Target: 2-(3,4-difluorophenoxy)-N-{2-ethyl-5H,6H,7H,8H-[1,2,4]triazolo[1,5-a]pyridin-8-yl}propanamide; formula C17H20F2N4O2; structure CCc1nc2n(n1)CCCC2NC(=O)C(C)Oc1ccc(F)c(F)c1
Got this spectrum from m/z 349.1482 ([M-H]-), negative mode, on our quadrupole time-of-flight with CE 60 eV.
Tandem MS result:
Strong, over 30%: 129.016 | Medium, 5 to 30%: 89.004 / 96.058 / 109.010 | Weak, up to 5%: 81.033 / 128.031
CCS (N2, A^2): 183.4
